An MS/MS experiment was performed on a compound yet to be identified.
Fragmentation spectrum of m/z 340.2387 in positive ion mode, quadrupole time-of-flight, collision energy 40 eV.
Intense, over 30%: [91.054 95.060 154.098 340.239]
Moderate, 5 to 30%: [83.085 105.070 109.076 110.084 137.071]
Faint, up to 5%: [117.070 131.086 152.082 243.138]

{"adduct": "[M+H]+", "formula": "C21H29N3O", "smiles": "Cn1cncc1CCC(=O)NC(CC1CCCCC1)c1ccccc1"}
